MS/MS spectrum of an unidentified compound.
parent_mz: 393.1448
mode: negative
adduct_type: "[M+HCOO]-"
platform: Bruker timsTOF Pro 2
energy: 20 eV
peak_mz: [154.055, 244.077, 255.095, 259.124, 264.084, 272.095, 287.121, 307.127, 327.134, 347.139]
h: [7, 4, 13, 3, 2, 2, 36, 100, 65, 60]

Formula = C16H20F4N2O2
Smiles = COCc1cc(CNC(=O)C2CN(C)CC2C(F)(F)F)ccc1F
